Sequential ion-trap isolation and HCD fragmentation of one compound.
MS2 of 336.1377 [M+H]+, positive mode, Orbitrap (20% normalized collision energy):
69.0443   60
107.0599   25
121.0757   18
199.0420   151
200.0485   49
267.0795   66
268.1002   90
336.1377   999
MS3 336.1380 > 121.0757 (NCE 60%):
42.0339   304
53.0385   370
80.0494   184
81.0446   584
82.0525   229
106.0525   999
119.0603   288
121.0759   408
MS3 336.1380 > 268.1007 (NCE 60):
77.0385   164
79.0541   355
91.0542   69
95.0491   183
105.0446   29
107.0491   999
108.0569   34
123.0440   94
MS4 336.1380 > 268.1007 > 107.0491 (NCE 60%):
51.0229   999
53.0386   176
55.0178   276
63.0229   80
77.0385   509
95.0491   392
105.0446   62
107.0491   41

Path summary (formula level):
C16H22N3O3S+ -(C9H13NO3S)-> C7H9N2+
C16H22N3O3S+ -(C3H4N2)-> C13H18NO3S+ -(C6H11NO2S)-> C7H7O+
Formula: C16H21N3O3S
Smiles: CCOc1ccc(S(=O)(=O)N2CCCC2c2ncc[nH]2)c(C)c1
